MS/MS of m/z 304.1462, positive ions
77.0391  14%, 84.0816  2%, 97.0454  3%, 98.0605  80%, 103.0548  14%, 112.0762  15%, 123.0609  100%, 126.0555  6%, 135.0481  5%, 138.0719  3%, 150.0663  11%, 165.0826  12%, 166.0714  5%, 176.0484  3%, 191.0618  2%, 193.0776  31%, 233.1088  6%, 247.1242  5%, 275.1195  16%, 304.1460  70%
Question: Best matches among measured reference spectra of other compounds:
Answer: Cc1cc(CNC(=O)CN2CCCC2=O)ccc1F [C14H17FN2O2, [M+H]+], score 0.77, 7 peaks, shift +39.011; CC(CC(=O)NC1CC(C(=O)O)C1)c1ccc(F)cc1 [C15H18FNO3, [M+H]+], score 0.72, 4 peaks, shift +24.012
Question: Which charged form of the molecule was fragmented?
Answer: [M+H]+
Question: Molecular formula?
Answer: C16H18FN3O2
Question: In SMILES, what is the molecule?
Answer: Cc1cccc(Cc2noc(C3(C)CCC(=O)NC3)n2)c1F
Question: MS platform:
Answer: Bruker timsTOF Pro 2
Question: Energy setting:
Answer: 20/40/60 eV combined
Question: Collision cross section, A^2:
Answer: 167.3
